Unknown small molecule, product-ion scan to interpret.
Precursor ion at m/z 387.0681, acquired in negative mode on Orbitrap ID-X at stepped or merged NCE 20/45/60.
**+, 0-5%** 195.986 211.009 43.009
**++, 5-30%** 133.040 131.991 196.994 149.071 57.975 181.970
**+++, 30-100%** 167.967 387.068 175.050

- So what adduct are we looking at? [M-H]-
- Molecular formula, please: C18H17ClN4O2S
- Proposed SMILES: CC(=O)Nc1ccc(NC(=O)CN(C)c2nc3c(Cl)cccc3s2)cc1
